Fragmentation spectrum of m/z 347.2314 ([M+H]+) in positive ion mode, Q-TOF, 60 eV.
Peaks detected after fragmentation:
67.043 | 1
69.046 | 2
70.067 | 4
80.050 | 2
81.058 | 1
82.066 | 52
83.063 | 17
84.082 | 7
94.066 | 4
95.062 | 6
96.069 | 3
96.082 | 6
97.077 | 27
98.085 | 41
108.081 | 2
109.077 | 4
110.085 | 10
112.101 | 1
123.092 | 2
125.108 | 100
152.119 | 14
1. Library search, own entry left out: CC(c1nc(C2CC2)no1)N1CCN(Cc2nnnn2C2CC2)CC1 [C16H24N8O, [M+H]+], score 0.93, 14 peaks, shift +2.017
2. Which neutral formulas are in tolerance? C16H26N8O (+3.4 ppm), C21H28F2N2 (+6.0 ppm), C18H35O4P (-9.2 ppm), C18H35ClN2S (+9.2 ppm); 19 CHNOPSFCl formulas within 10 ppm
3. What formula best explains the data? C16H26N8O
4. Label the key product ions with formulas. 152.119 C8H14N3+; 125.108 C7H13N2+; 98.085 C5H10N2+; 97.077 C5H9N2+; 82.066 C5H8N+
5. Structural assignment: CC(C)c1noc(C(C)N2CCN(Cc3nnnn3C3CC3)CC2)n1
